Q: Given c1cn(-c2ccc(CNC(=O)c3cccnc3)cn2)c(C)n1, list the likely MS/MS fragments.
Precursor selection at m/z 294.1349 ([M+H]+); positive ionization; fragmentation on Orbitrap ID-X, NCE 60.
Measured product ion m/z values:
78.034 52
80.049 22
96.044 14
104.049 21
105.044 37
106.029 100
108.044 12
118.065 20
119.060 9
131.060 43
132.068 48
145.076 28
146.071 14
146.084 9
172.087 20
173.095 94
